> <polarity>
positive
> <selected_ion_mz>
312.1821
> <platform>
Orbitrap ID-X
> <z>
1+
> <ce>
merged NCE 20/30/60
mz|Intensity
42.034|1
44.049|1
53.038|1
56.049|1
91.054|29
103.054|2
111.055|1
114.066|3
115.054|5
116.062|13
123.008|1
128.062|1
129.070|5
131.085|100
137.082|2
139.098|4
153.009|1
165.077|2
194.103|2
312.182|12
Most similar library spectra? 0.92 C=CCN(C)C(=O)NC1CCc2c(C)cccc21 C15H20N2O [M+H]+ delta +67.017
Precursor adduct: [M+H-H2O]+
What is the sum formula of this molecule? C17H23N5O2
Which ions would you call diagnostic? 91.054 = benzyl/tropylium
Translate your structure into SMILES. Cc1nc2n(n1)CCN(C(=O)NCc1ccc(C(C)(C)O)cc1)C2
